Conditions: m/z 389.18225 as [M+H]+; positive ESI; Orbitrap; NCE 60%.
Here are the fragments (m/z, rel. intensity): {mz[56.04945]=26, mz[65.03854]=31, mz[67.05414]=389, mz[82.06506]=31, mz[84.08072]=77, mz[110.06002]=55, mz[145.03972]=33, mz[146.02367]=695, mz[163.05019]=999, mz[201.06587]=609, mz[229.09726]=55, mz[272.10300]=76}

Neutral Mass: 388.1747
Precursor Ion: C19H25N4O5+
Fragments: 201.06587 C11H9N2O2+, 163.05019 C8H7N2O2+, 146.02367 C8H4NO2+
Diagnostic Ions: 84.08072 = tetrahydropyridinium (piperidine type)
Formula: C19H24N4O5
Rdbe: 10
Groups: ester; urea; benzene ring; piperidine; pyrimidine
Smiles: CCOC(=O)C(C)NC(=O)N1CCC(n2c(=O)[nH]c3ccccc3c2=O)CC1
Name: ethyl 2-(4-(2,4-dioxo-1,2-dihydroquinazolin-3(4H)-yl)piperidine-1-carboxamido)propanoate
